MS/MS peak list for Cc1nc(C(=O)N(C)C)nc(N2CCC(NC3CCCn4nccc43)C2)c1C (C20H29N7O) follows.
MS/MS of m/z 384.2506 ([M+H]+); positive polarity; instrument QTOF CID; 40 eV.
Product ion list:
ABUNDANT: [121.077 [C7H9N2+] / 163.099 [C8H11N4+] / 264.183 [C13H22N5O+]]
LESS ABUNDANT: [174.103 [C10H12N3+] / 191.130 [C10H15N4+] / 219.125 [C11H15N4O+] / 247.156 [C13H19N4O+]]
LOW ABUNDANCE: [236.151 [C11H18N5O+]]
CCS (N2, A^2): 189.7
